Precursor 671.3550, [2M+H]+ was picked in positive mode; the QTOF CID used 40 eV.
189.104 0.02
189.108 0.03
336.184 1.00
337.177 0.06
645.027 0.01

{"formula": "C19H21N5O", "precursor_ion": "C38H43N10O2+", "smiles": "Cc1cc(C)c(C#N)c(NCC2CC(=O)N(C)C2c2ccncc2)n1"}
